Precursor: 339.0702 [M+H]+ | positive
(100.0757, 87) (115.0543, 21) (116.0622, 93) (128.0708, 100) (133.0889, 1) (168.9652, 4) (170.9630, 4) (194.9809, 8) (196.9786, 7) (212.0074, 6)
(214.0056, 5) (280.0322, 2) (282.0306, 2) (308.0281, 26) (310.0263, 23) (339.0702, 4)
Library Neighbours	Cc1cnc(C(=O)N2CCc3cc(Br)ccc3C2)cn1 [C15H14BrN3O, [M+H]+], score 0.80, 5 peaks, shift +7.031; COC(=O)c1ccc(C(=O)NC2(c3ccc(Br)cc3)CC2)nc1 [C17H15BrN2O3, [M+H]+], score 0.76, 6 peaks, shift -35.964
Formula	C15H19BrN2O2
Fragments	308.0281 C14H15BrNO2+, 128.0708 C6H10NO2+, 116.0622 C9H8+, 115.0543 C9H7+, 100.0757 C5H10NO+
Groups	amide, benzene ring, aryl bromide
Smiles	CNC(=O)CCCC(=O)NC1CC1c1ccc(Br)cc1
Instrument	Bruker timsTOF Pro 2
Collision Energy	stepped 20/40/60 eV
Ccs	181.3
